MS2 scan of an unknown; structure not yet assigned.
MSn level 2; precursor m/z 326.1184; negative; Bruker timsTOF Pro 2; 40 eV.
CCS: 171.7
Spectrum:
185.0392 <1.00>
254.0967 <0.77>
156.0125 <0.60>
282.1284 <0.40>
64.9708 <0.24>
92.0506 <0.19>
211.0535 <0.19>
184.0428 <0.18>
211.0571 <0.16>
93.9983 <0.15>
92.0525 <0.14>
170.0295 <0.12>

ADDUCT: [M-H]-
FORMULA: C14H21N3O4S
SMILES: CNS(=O)(=O)c1ccccc1N1CCN(C(C)C(=O)O)CC1
NAME: 2-{4-[2-(methylsulfamoyl)phenyl]piperazin-1-yl}propanoic acid
